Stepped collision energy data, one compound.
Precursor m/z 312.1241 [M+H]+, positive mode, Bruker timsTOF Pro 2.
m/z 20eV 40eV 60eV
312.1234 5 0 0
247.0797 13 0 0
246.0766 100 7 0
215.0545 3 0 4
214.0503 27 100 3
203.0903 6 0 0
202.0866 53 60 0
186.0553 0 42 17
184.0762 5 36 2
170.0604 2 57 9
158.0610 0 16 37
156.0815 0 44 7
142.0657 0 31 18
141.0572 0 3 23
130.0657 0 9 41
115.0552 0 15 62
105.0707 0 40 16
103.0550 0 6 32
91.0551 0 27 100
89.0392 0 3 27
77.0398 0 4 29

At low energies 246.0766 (C13H12NO4+) dominates the spectrum; 91.0551 (C7H7+) does so at high energies.
Main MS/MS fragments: 246.0766 C13H12NO4+, 214.0503 C12H8NO3+, 202.0866 C12H12NO2+, 186.0553 C11H8NO2+, 184.0762 C12H10NO+, 170.0604 C11H8NO+, 158.0610 C10H8NO+, 142.0657 C10H8N+. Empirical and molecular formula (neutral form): C18H17NO4. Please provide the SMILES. COC(=O)c1ccc(N2C(=O)C3C4C=CC(C4)C3C2=O)c(C)c1.
